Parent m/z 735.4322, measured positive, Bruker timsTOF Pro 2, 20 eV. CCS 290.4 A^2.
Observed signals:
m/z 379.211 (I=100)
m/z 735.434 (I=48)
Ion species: [2M+Na]+. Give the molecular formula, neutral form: C20H28N4O2.
